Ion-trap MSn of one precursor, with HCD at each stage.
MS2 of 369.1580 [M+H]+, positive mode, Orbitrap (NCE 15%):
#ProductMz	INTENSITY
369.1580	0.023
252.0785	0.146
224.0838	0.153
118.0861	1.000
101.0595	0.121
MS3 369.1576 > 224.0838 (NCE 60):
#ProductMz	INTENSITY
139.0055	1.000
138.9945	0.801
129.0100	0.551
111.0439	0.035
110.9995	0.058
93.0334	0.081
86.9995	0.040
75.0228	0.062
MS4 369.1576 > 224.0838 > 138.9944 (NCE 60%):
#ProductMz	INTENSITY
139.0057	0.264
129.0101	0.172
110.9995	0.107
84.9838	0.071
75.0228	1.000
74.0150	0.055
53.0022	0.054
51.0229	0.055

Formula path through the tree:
C18H26ClN2O4+ -(C6H11NO3)-> C12H15ClNO+ -(C5H11N)-> C7H4ClO+
formula: C18H25ClN2O4
smiles: O=C(NC(CC(C)C)C(=O)NCCCC(=O)OC)c1ccc(Cl)cc1
